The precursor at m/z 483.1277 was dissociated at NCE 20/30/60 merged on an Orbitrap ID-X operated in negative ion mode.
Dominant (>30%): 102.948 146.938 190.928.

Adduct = [M+Cl]-
Formula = C19H28O12
